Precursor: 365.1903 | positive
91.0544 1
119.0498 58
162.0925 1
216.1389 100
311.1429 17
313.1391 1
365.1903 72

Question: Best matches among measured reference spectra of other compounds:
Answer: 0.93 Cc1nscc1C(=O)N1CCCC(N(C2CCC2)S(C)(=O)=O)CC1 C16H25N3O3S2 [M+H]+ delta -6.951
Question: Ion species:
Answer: [M+H]+
Question: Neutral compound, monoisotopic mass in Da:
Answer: 364.1821
Question: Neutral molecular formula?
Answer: C19H28N2O3S
Question: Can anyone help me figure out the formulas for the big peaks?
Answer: 311.1429 C15H23N2O3S+, 216.1389 C14H18NO+, 119.0498 C8H7O+
Question: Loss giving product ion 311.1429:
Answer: C4H6
Question: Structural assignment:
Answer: Cc1cccc(C(=O)N2CCCC(N(C3CCC3)S(C)(=O)=O)CC2)c1
Question: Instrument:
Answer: Bruker timsTOF Pro 2
Question: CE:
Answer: 20 eV
Question: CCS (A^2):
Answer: 186.1
